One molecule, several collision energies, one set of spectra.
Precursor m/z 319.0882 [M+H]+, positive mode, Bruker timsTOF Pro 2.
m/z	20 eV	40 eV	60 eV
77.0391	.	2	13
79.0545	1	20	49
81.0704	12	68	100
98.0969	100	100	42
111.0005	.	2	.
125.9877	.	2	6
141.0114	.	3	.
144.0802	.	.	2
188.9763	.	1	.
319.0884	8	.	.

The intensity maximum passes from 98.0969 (C6H12N+) at low energy to 81.0704 (C6H9+) at high energy.
Q: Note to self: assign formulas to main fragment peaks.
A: 98.0969 C6H12N+, 81.0704 C6H9+, 79.0545 C6H7+, 77.0391 C6H5+
Q: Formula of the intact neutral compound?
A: C13H19ClN2O3S
Q: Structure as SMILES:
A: COc1ccc(Cl)c(S(=O)(=O)NC2(CN)CCCC2)c1
